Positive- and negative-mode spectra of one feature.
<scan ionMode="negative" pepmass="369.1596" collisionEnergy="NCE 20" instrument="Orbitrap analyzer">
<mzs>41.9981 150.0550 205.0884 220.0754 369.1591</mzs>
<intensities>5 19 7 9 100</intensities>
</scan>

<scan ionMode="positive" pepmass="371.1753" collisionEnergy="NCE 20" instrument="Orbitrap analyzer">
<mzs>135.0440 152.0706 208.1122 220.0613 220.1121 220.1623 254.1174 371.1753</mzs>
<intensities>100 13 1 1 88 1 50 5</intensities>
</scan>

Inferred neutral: 370.1669 from 369.1596 as [M-H]-, 370.1680 from 371.1753 as [M+H]+
Formula	C24H22N2O2
Fragments	from the [M-H]- precursor, 220.0754 C15H10NO-; 205.0884 C15H11N-; 150.0550 C8H8NO2-; 41.9981 CNO-
Name	N-[2-(1H-indol-3-yl)-2-phenylethyl]-2-methoxybenzamide
Smiles	COc1ccccc1C(=O)NCC(c1ccccc1)c1c[nH]c2ccccc12
